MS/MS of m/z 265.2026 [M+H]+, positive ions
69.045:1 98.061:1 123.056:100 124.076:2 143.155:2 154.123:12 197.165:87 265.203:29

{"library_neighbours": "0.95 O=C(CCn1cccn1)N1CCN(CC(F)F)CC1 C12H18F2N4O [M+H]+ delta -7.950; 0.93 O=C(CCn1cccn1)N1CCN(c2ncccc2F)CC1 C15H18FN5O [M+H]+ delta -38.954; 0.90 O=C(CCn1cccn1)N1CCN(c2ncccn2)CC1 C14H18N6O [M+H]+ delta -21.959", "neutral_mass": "264.1950", "formula": "C14H24N4O", "fragments": "197.165 C11H21N2O+; 154.123 C9H16NO+; 123.056 C6H7N2O+", "smiles": "CC(C)CN1CCN(C(=O)CCn2cccn2)CC1", "instrument": "Bruker timsTOF Pro 2", "collision_energy": "20 eV", "ccs": "164.1"}
